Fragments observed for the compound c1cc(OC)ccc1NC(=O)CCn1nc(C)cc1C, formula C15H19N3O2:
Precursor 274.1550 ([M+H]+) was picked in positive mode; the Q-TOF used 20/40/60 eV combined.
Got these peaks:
mass_to_charge: 97.0761 y: 100 label: C5H9N2+
mass_to_charge: 178.0870 y: 100 label: C10H12NO2+
mass_to_charge: 151.0873 y: 67 label: C8H11N2O+
mass_to_charge: 124.0760 y: 21 label: C7H10NO+
mass_to_charge: 160.0761 y: 17 label: C10H10NO+
mass_to_charge: 136.0763 y: 16 label: C8H10NO+
mass_to_charge: 122.0603 y: 11 label: C7H8NO+
